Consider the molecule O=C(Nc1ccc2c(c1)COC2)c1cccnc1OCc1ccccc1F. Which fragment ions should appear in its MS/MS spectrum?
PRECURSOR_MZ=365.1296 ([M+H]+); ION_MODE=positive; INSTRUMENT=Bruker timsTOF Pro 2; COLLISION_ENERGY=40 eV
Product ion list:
large [>30%] at m/z 109.046.
medium [5-30%] at m/z 122.025, 230.062.
small [<5%] at m/z 317.109, 347.120.
Ion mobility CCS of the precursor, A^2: 185.7
